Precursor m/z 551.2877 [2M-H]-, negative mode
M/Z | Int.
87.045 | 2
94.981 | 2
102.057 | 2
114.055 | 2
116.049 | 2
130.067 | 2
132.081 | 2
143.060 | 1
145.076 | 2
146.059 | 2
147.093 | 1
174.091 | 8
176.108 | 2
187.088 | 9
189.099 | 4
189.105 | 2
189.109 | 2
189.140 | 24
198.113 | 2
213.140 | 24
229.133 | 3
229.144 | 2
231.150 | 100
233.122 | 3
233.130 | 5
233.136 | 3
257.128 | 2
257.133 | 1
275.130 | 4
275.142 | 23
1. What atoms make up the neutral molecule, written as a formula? C15H20N2O3
2. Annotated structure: CCC(C(=O)O)N1CCc2c(cccc2NC(C)=O)C1
3. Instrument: Bruker timsTOF Pro 2
4. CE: 60 eV
5. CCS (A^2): 237.4
